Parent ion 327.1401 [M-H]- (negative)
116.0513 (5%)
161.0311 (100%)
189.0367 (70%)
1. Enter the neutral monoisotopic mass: 328.1470
2. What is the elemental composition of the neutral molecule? C16H20N6S
3. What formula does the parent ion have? C16H19N6S-
4. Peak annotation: 189.0367 C9H7N3S-
5. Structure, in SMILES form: CCCn1c(C)nnc1CSc1nnc(-c2ccc(C)cc2)[nH]1
6. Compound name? 3-methyl-5-({[5-(4-methylphenyl)-4H-1,2,4-triazol-3-yl]sulfanyl}methyl)-4-propyl-4H-1,2,4-triazole
7. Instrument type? Bruker timsTOF Pro 2
8. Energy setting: 40 eV
9. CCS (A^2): 182.5
